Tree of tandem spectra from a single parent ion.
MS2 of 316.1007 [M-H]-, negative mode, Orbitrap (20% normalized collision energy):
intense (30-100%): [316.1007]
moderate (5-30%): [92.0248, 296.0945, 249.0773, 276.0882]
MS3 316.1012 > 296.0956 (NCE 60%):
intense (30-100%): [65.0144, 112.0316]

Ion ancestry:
C15H12F2N5O- -(FH)-> C15H11FN5O-
FORMULA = C15H13F2N5O
SMILES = Cc1nn(-c2ccccc2)cc1C(=O)Nc1cnn(C(F)F)c1
NAME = N-[1-(difluoromethyl)-1H-pyrazol-4-yl]-3-methyl-1-phenyl-1H-pyrazole-4-carboxamide
